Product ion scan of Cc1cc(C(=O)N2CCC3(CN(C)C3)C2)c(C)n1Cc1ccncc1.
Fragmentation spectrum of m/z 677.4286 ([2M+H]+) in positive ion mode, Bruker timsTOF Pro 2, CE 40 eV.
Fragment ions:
mz,intensity,formula
339.2196,100,C20H27N4O+
213.1034,29,C13H13N2O+
153.1016,4,C8H13N2O+
296.1743,2,C18H22N3O+
